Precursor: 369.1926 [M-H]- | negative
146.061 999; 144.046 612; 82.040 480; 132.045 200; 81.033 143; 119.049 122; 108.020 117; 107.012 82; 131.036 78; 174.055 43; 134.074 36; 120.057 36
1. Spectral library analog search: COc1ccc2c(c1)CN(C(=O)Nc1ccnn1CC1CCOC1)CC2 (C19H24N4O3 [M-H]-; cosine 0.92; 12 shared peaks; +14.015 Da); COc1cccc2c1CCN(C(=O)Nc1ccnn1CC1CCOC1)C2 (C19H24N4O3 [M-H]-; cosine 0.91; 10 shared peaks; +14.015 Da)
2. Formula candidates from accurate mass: C18H28F2N4S (-1.1 ppm), C20H26N4O3 (-1.7 ppm), C16H22N10O (+5.6 ppm), C20H31FO3S (+5.6 ppm), C13H28F2N6O2S (+9.8 ppm); 57 CHNOPSFCl formulas within 10 ppm
3. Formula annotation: C20H26N4O3
4. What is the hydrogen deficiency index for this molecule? 10
5. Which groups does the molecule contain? urea, benzene ring, pyrazole
6. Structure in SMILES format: CCOc1ccc2c(c1)CN(C(=O)Nc1ccnn1CC1CCOC1)CC2
7. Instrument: Bruker timsTOF Pro 2
8. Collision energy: 60 eV
9. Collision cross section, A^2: 197.8
